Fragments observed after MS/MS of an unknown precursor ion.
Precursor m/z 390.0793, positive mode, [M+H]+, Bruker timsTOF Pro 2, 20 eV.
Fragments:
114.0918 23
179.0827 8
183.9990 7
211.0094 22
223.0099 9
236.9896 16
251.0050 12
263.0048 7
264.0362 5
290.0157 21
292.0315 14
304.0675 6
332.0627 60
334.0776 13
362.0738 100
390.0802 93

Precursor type [M+H]+; M(neutral) = 390.0793 - 1.0073 = 389.0720 Da.
formula_candidates=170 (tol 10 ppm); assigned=C17H16ClN5O2S; error=+1.8 ppm; rdbe=12
Top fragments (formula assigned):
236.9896 C10H6ClN2OS+, loss of C7H11N3O
211.0094 C9H8ClN2S+, loss of C8H9N3O2
Taken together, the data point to CC1(Cn2cc(C(=O)Nc3nc(-c4ccc(Cl)cc4)cs3)nn2)COC1 (C17H16ClN5O2S).
